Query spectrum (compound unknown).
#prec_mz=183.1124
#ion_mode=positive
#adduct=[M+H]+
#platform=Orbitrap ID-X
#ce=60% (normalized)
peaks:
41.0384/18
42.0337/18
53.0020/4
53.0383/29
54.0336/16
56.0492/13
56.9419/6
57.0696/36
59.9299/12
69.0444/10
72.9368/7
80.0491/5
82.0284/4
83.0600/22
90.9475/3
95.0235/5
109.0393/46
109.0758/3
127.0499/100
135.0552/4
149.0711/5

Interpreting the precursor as [M+H]+ gives M = 183.1124 - 1.0073, i.e. 182.1051 Da.
How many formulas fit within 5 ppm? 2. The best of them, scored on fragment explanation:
C9H14N2O2 -2.2 ppm, 90%
C4H15ClN6 +2.5 ppm, 11%
Discriminating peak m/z 109.0758: C9H14N2O2 explains as C6H9N2+; C4H15ClN6 has no candidate.
Preferred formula C9H14N2O2 -- -2.2 ppm, RDBE 4, strongest fragment support.
Fragment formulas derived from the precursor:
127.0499 C5H7N2O2+, loss of C4H8
109.0393 C5H5N2O+, loss of C4H10O
83.0600 C4H7N2+, loss of C5H8O2
57.0696 C4H9+, loss of C5H6N2O2; butyl cation
41.0384 C3H5+, loss of C6H10N2O2
Fragmentation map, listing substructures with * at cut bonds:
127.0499 *n1nc(C(=O)O)cc1C
109.0393 *C(=O)c1cc(C)n(*)n1
83.0600 *c1cc(C)n(*)n1
57.0696 *C(C)CC
Record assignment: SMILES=CCC(C)n1nc(C(=O)O)cc1C; formula=C9H14N2O2
